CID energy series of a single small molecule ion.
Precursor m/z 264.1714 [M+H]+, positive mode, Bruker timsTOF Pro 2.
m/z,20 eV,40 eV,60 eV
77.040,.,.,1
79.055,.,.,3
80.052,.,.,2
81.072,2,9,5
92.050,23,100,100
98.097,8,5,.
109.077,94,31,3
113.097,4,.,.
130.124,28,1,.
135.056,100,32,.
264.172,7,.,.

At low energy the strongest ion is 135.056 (C7H7N2O+), but at high energy 92.050 (C6H6N+) outgrows it.
formula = C14H21N3O2
smiles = COC1CCCCC1NC(=O)NCc1ccccn1
